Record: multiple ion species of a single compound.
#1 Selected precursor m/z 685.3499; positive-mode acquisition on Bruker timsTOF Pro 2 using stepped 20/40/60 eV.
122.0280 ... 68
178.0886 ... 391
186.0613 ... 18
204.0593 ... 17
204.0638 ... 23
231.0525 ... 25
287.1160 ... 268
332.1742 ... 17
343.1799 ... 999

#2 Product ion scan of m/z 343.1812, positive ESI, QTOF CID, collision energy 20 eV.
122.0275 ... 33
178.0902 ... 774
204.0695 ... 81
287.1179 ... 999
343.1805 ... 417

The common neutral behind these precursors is 342.1713 from 685.3499 as [2M+H]+, 342.1739 from 343.1812 as [M+H]+.
Question: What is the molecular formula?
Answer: C15H26N4O3S
Question: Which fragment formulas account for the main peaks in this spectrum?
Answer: from the [2M+H]+ precursor, 343.1799 C15H27N4O3S+; 287.1160 C11H19N4O3S+; 178.0886 C7H16NO2S+; 122.0280 C3H8NO2S+
Question: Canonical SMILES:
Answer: CC(C)(C)n1cc(NC(=O)N2CCC(C)(C)S(=O)(=O)CC2)cn1
